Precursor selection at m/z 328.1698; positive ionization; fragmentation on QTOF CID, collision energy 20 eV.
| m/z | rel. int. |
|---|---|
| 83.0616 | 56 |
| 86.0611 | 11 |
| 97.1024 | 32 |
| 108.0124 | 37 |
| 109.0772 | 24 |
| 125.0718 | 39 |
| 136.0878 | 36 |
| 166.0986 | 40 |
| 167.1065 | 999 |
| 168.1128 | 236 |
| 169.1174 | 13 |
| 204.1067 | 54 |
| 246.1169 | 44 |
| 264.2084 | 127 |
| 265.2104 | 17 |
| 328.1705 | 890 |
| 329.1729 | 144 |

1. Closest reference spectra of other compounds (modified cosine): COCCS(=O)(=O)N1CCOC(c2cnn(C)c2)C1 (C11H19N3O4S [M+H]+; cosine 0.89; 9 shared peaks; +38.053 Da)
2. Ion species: [M+H]+
3. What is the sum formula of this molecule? C15H25N3O3S
4. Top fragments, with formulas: 246.1169 C11H20NO3S+, 204.1067 C9H18NO2S+, 166.0986 C8H12N3O+, 136.0878 C7H10N3+, 125.0718 C6H9N2O+, 108.0124 C2H6NO2S+, 97.1024 C7H13+, 83.0616 C4H7N2+
5. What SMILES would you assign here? Cn1cc(C2CN(S(=O)(=O)CC3CCCCC3)CCO2)cn1
